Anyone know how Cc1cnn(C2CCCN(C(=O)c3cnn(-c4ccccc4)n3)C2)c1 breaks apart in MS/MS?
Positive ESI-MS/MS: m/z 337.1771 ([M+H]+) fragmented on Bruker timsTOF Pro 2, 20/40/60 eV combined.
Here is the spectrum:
abundant (above 30% of base peak): 172.0518 255.1253 337.1785
less abundant (5-30%): 116.0500 117.0455
low abundance (below 5%): 89.0393 201.0777
Collision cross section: 182.7
